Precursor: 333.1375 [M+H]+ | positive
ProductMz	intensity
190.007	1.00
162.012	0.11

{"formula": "C18H21ClN2O2", "smiles": "CC(C)C1(CO)CCN(C(=O)c2ccc(Cl)c3cccnc23)C1", "name": "[1-(5-chloroquinoline-8-carbonyl)-3-(propan-2-yl)pyrrolidin-3-yl]methanol", "instrument": "Bruker timsTOF Pro 2", "collision_energy": "40 eV", "ccs": "176.6"}
